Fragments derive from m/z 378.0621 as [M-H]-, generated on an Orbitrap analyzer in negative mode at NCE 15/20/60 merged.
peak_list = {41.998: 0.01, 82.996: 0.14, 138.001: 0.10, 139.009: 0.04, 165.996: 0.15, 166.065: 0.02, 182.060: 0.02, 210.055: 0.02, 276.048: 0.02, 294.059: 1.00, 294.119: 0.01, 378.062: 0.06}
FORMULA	C21H17NO2S2
SMILES	O=C(NCC(O)(c1ccsc1)c1cccs1)c1cccc2ccccc12
